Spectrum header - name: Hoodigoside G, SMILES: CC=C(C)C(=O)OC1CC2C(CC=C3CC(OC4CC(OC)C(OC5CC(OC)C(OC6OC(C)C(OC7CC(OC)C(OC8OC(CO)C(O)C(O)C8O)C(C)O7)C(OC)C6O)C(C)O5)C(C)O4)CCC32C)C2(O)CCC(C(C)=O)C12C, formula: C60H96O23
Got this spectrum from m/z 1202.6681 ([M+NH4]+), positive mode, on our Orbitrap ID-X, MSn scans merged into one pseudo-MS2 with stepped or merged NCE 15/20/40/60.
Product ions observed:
+++ (above 30% of base peak): 113.0596 [C6H9O2+]; 97.0646 [C6H9O+]; 145.0859; 313.2167 [C21H29O2+]; 275.1132 [C12H19O7+]
++ (5-30%): 95.0490 [C6H7O+]; 295.2060; 225.1128
